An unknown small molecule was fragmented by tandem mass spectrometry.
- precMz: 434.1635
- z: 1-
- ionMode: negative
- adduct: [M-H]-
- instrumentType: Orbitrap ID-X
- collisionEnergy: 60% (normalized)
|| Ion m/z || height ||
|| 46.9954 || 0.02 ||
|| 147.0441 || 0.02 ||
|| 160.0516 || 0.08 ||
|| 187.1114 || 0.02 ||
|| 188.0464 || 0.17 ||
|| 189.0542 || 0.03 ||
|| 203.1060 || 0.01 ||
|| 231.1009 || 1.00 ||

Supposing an [M-H]- ion, M works out to 434.1635 + 1.0073 = 435.1708 Da.
Taking C22H29NO6S from the 83 candidates at 5 ppm (-1.8 ppm error, RDBE 9).
Fragments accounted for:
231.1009 C14H15O3-, loss of C8H13NO3S
189.0542 C11H9O3-, loss of C11H19NO3S
188.0464 C11H8O3-, loss of C11H20NO3S
160.0516 C10H8O2-, loss of C12H20NO4S
Q: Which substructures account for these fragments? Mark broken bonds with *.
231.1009 *Oc1ccc2c(CCCC)cc(=O)oc2c1C
189.0542 *Cc1cc(=O)oc2c(C)c(O*)ccc12
188.0464 *Cc1cc(=O)oc2c(C)c(O*)ccc12
160.0516 *c1ccc2c(*)cc(=O)oc2c1C
Which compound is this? EiM07-16990, C22H29NO6S, SMILES CCCCc1cc(=O)oc2c(C)c(OC(C)C(=O)NC(CCSC)C(=O)O)ccc12.
Ontology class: Carboxylic acids and derivatives
